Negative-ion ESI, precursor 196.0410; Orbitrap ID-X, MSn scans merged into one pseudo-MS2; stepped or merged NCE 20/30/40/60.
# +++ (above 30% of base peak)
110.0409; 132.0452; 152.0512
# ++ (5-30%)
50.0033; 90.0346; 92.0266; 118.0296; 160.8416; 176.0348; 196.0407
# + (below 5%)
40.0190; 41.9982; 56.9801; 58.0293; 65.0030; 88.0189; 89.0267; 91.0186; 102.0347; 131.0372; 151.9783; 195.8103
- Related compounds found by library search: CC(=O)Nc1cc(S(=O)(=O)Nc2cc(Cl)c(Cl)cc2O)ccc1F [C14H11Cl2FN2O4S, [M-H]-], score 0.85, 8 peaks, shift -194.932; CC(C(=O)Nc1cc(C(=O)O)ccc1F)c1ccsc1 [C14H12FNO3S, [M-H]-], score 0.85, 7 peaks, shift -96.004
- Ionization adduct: [M-H]-
- Determine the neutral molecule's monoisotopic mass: 197.0488
- Formula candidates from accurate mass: C4H9ClFN5O (+1.6 ppm), C7H10F3NS (-1.7 ppm), C6H13Cl2N3 (-1.9 ppm), C9H8FNO3 (-2.8 ppm), C12H7NO2 (+3.0 ppm); 6 CHNOPSFCl formulas within 5 ppm
- Molecular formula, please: C9H8FNO3
- Are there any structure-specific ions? 41.9982 = cyanate
- Give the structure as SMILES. c1(C(=O)O)ccc(F)c(NC(C)=O)c1
- Compound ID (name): 3-acetamido-4-fluorobenzoic acid
